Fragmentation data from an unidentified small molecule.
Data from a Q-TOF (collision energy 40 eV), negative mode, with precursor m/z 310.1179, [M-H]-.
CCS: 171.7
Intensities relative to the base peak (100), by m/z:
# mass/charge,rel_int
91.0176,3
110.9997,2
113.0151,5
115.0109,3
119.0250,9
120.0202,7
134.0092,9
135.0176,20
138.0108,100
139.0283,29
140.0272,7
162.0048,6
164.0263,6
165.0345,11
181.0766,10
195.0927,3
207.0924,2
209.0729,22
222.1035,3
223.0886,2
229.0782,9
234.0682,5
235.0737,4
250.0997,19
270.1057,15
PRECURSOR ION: C15H15F3N3O-
FORMULA: C15H16F3N3O
RDBE: 8
SMILES: Cc1ccccc1CC(C)NC(=O)c1nc[nH]c1C(F)(F)F
